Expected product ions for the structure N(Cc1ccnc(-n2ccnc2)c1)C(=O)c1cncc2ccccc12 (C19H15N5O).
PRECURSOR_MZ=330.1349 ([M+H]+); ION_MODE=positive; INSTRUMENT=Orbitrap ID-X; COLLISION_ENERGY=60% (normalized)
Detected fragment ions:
> 30 %: [146.0599, 156.0442 [C10H6NO+], 159.0790 [C9H9N3+]]
5–30 %: [117.0446 [C7H5N2+], 118.0651, 128.0493 [C9H6N+], 130.0650 [C9H8N+], 131.0602, 132.0680, 135.0551 [C7H7N2O+], 158.0712 [C9H8N3+], 173.0822 [C9H9N4+], 201.0771 [C10H9N4O+]]
≤ 5 %: [69.0445 [C3H5N2+], 70.0649, 104.0493, 145.0634 [C8H7N3+], 157.0634 [C9H7N3+], 171.0667 [C9H7N4+], 218.0839]
